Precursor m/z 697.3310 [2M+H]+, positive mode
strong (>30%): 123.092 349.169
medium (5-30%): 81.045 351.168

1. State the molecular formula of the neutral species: C17H24N4O2S
2. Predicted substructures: aniline nitrogen; sulfonamide; benzene ring; imidazole
3. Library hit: N-cyclopropyl-2-methyl-3-({[1-(propan-2-yl)-1H-imidazol-2-yl]methyl}amino)benzene-1-sulfonamide
4. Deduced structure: Cc1c(NCc2nccn2C(C)C)cccc1S(=O)(=O)NC1CC1
5. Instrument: Bruker timsTOF Pro 2
6. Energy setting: 20/40/60 eV combined
7. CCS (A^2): 254.6
